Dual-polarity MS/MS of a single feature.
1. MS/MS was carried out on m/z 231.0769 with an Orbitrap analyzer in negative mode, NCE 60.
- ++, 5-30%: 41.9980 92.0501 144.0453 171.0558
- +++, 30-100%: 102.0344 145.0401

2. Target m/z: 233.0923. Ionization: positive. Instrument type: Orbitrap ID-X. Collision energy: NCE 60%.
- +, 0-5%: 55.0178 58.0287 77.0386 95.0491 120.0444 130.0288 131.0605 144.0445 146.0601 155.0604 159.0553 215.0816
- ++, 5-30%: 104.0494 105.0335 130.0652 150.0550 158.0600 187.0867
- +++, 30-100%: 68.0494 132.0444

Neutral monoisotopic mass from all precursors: 232.0842 from 231.0769 as [M-H]-; 232.0850 from 233.0923 as [M+H]+.
{"formula": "C12H12N2O3", "fragments": "from the [M-H]- precursor, 171.0558 C10H7N2O-, 145.0401 C8H5N2O-, 144.0453 C9H6NO-, 41.9980 CNO-", "smiles": "Cn1c(CCC(=O)O)nc2ccccc2c1=O"}
